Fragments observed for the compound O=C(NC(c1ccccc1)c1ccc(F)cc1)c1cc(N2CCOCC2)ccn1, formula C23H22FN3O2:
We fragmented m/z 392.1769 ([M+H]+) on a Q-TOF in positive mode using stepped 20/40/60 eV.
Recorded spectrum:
| Peak m/z | I(rel) |
| ---: | ---: |
| 165.070 | 46 |
| 170.053 | 4 |
| 183.061 | 11 |
| 185.077 | 100 |
